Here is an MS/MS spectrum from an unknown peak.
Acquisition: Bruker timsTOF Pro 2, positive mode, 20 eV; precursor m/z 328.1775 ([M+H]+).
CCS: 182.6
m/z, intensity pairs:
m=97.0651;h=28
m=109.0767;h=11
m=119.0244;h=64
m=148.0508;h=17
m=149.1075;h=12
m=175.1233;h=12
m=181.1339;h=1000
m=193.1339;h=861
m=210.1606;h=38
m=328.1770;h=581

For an [M+H]+ ion, the uncharged species has mass 328.1775 - 1.0073 = 327.1702 Da.
How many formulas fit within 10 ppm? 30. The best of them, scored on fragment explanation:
C14H22FN5O3 -1.4 ppm, 100%
C17H21N5O2 +2.1 ppm, 100%
C12H22ClN9 +4.8 ppm, 100%
C12H19F2N9 -8.9 ppm, 100%
C15H20F3N5 +9.6 ppm, 100%
Although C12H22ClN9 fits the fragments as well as C17H21N5O2 does, the formula is C17H21N5O2 (+2.1 ppm, RDBE 10).
Fragment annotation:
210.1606 C11H20N3O+, loss of C6H2N2O
193.1339 C11H17N2O+, loss of C6H5N3O
181.1339 C10H17N2O+, loss of C7H5N3O
119.0244 C6H3N2O+, loss of C11H19N3O
Product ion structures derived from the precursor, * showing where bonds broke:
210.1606 *NCC1CCCOC1c1ccnn1CC
193.1339 *CC1CCCOC1c1ccnn1CC
181.1339 *C1CCCOC1c1ccnn1CC
119.0244 *C(=O)c1c[nH]c(C#N)c1
So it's CCn1nccc1C1OCCCC1CNC(=O)c1c[nH]c(C#N)c1, which fits C17H21N5O2.
